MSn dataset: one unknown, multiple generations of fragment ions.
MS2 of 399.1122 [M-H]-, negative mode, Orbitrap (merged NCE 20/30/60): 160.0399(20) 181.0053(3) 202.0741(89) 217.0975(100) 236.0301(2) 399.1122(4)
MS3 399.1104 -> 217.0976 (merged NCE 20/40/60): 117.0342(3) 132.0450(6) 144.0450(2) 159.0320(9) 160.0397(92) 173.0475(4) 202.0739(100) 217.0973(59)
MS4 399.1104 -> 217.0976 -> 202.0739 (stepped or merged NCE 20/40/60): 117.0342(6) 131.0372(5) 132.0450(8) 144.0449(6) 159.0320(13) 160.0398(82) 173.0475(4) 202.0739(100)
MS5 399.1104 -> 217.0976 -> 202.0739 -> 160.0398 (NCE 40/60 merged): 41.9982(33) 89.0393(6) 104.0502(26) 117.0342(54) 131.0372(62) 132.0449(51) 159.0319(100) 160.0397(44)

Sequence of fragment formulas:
C21H20ClN2O4- -(C9H7ClO2)-> C12H13N2O2- -(CH3)-> C11H10N2O2- -(C2H4N)-> C9H6NO2-
{"formula": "C21H21ClN2O4", "name": "1'-[2-(3-CHLORO-4-METHOXYPHENYL)ACETYL]-5-METHOXY-1,2-DIHYDROSPIRO[INDOLE-3,3'-PYRROLIDIN]-2-ONE", "smiles": "COc1ccc2c(c1)C1(CCN(C(=O)Cc3ccc(OC)c(Cl)c3)C1)C(=O)N2"}
